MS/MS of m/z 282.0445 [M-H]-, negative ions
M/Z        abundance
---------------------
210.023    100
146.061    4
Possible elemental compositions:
C12H13NO5S (+1.2 ppm), C12H11ClFN3O2 (-2.1 ppm), C9H12ClF2N3O3 (-6.2 ppm), C10H10ClF4N3 (+6.5 ppm); 39 CHNOPSFCl formulas within 10 ppm
Candidate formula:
C12H13NO5S
Formula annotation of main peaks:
210.023 C9H8NO3S-
Functional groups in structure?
carboxylic acid; sulfonamide; benzene ring; furan
Proposed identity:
3-(N-methyl-1-benzofuran-7-sulfonamido)propanoic acid
Enter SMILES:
CN(CCC(=O)O)S(=O)(=O)c1cccc2ccoc12
Which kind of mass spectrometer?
Bruker timsTOF Pro 2
Which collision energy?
20 eV
CCS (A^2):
161.3
